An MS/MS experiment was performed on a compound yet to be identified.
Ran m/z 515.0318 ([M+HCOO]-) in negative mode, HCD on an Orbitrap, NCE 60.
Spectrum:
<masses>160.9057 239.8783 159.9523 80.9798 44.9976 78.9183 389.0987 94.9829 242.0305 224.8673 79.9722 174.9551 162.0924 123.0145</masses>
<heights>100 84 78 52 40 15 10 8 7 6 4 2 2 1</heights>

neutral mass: 470.0333
precursor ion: C20H24BrN2O5S2-
fragments: 389.0987 C19H21N2O3S2-; 242.0305 C10H12NO2S2-; 239.8783 C4H3BrNO2S2-; 80.9798 C4HS-; 79.9722 C4S-; 78.9183 Br-
diagnostic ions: 78.9183 = bromide
formula: C19H23BrN2O3S2
rdbe: 9
smiles: Cc1ccccc1CNC(=O)C1(C)CCN(S(=O)(=O)c2ccc(Br)s2)CC1
name: 1-[(5-BROMOTHIOPHEN-2-YL)SULFONYL]-4-METHYL-N-[(2-METHYLPHENYL)METHYL]PIPERIDINE-4-CARBOXAMIDE
